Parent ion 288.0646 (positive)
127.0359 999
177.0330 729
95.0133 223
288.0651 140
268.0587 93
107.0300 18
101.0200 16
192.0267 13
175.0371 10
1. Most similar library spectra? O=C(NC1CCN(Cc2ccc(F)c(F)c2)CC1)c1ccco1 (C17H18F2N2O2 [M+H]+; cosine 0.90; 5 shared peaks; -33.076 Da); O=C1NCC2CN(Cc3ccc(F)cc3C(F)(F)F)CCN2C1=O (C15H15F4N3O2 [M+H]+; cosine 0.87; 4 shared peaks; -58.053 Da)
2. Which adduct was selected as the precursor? [M+H]+
3. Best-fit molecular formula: C13H9F4NO2
4. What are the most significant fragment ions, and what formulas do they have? 268.0587 C13H9F3NO2+, 95.0133 C5H3O2+
5. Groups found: amide, benzene ring, furan, trifluoromethyl, aryl fluoride
6. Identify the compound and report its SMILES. O=C(NC(c1ccc(F)cc1)C(F)(F)F)c1ccco1
7. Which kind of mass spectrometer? Bruker timsTOF Pro 2
8. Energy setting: 20/40/60 eV combined
9. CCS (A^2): 155.4
